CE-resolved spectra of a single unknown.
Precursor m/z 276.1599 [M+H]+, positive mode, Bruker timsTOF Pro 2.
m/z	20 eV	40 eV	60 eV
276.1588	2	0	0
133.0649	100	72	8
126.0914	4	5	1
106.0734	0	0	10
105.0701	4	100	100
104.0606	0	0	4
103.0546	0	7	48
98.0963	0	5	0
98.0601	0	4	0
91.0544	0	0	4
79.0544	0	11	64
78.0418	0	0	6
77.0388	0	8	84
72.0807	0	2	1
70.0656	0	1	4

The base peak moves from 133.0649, C9H9O+, at the lowest energy to 105.0701, C8H9+, at the highest.
Fragment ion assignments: 133.0649 C9H9O+, 105.0701 C8H9+, 103.0546 C8H7+, 79.0544 C6H7+, 77.0388 C6H5+. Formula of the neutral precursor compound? C16H21NO3. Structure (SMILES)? c1ccc(C(=O)OCC2CC(=O)N(CC)C2)c(C)c1C.
